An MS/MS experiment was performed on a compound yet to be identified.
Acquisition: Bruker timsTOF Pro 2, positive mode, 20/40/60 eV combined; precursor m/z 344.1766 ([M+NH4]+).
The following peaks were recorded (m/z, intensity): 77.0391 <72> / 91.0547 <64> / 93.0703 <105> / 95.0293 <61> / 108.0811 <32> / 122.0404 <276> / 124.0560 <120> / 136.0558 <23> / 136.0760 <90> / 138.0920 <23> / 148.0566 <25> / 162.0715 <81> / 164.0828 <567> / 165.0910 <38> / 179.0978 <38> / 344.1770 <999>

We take [M+NH4]+, so the intact neutral weighs 344.1766 - 18.0338 = 326.1428 Da.
Taking C14H22N4O3S from the 43 candidates at 10 ppm (+4.6 ppm error, RDBE 6).
So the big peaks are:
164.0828 C8H10N3O+, loss of C6H16N2O2S
162.0715 C5H12N3OS+, loss of C9H14N2O2
108.0811 C7H10N+, loss of C7H16N4O3S
77.0391 C6H5+, loss of C8H21N5O3S
Annotated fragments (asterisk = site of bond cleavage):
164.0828 *N(C)C(=O)Nc1ccnc(C)c1
Everything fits Cc1cc(NC(=O)N(C)C2CCN(S(C)(=O)=O)CC2)ccn1, a C14H22N4O3S molecule.
